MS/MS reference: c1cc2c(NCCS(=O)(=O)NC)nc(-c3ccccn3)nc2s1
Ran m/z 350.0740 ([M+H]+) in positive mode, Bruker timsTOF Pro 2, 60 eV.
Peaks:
Big peaks | 124.0093
Mid-size peaks | 78.0338 [C5H4N+]; 96.9981; 105.0448; 212.0283 [C11H6N3S+]; 228.0466; 253.0545 [C13H9N4S+]; 255.0701 [C13H11N4S+]
Small peaks | 126.0050; 214.0335; 227.0457
CCS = 172.5
